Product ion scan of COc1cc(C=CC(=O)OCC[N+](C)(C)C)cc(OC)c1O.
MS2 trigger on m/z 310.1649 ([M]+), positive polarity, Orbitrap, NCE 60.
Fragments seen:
mz,intensity,formula
91.0540,596,C7H7+
115.0541,62,C9H7+
119.0490,948,C8H7O+
132.0206,40,
136.0517,39,C8H8O2+
147.0441,983,C9H7O2+
151.0391,60,C8H7O3+
162.0317,44,C9H6O3+
163.0394,58,C9H7O3+
164.0471,154,C9H8O3+
175.0393,999,C10H7O3+
179.0706,98,C10H11O3+
207.0658,268,C11H11O4+
235.0613,50,C12H11O5+
251.0923,121,C13H15O5+
